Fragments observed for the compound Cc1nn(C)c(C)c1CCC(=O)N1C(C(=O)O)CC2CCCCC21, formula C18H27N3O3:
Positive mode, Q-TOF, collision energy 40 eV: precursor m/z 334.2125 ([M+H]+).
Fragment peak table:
74.0245=2.0%;111.0923=3.9%;123.0922=100.0%;124.1126=17.5%;165.1031=20.7%;170.1187=17.6%;183.1136=7.8%;334.2139=2.1%
